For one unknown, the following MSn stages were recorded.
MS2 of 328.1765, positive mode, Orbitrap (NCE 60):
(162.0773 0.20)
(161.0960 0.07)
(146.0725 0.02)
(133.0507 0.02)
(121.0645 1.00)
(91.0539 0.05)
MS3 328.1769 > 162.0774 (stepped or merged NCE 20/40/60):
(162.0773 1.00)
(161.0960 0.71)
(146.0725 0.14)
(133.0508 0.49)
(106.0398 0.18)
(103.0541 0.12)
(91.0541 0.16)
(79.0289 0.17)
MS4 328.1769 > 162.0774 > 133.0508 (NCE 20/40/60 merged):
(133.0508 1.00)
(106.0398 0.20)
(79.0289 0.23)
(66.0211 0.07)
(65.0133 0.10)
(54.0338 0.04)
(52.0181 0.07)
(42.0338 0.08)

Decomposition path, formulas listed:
C17H22N5O2+ -(C10H14O2)-> C7H8N5+ -(CH3N)-> C6H5N4+
adduct	[M+H]+
formula	C17H21N5O2
smiles	COc1ccc(CC(C)(O)CNc2ncnc3c2ncn3C)cc1
